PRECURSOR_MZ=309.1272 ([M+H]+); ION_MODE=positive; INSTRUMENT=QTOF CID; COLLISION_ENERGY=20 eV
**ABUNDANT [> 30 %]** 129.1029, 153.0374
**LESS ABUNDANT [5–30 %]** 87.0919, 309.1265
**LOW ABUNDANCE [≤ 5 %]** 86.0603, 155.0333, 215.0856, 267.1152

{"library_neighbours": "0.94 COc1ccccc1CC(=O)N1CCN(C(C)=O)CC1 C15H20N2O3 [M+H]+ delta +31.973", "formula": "C15H20N2O3S", "fragments": "153.0374 C8H9OS+, 129.1029 C6H13N2O+, 87.0919 C4H11N2+", "smiles": "CC(=O)N1CCN(C(=O)C(C)Sc2ccc(O)cc2)CC1"}
